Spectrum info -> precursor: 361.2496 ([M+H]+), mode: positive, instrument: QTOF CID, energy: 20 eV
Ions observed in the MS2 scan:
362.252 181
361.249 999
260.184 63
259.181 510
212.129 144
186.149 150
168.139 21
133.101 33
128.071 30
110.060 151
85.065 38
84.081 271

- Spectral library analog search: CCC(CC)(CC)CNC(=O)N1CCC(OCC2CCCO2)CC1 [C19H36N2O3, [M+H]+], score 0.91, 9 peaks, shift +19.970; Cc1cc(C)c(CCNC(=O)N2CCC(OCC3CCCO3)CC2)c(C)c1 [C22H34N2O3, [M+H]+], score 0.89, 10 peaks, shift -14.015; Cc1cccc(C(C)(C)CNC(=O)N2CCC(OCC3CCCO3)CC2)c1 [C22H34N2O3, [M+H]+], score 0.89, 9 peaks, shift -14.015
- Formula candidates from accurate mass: C21H32N2O3 (+2.9 ppm), C19H29FN6 (-4.0 ppm), C16H30F2N6O (-7.2 ppm), C26H32O (-8.3 ppm), C19H31F3N2O (+9.6 ppm); 20 CHNOPSFCl formulas within 10 ppm
- Predicted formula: C21H32N2O3
- Give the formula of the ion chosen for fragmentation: C21H33N2O3+
- Write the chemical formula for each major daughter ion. 259.181 C16H23N2O+, 110.060 C6H8NO+, 84.081 C5H10N+
- Does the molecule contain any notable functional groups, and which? urea; benzene ring; piperidine
- Proposed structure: Cc1cccc(C)c1CCNC(=O)N1CCC(OCC2CCCO2)CC1
